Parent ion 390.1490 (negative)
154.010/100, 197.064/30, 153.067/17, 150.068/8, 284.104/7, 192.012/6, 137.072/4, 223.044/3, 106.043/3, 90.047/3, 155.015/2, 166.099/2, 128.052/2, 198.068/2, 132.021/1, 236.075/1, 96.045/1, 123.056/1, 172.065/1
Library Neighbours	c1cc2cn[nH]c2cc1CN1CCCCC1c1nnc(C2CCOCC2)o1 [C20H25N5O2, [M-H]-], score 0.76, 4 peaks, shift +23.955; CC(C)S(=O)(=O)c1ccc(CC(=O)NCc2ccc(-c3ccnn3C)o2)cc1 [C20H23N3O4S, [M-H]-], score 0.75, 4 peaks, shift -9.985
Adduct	[M-H]-
Formula	C19H25N3O4S
Smiles	Cc1noc(C2CCCN(C(=O)Cc3ccc(S(=O)(=O)C(C)C)cc3)C2)n1
Name	1-[3-(3-methyl-1,2,4-oxadiazol-5-yl)piperidin-1-yl]-2-[4-(propane-2-sulfonyl)phenyl]ethan-1-one
Instrument	Bruker timsTOF Pro 2
Collision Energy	40 eV
Ccs	205.1
